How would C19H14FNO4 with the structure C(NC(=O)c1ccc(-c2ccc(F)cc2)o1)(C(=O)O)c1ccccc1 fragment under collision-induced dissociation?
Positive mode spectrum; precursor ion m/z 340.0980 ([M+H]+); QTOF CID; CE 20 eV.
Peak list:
MAJOR [above 30% of base peak]	189.0352 [C11H6FO2+]
MODERATE [5-30%]	106.0660; 135.0447; 206.0620 [C11H9FNO2+]; 294.0928 [C18H13FNO2+]
MINOR [below 5%]	133.0454 [C9H6F+]; 251.0871; 297.0932; 340.0985 [C19H15FNO4+]
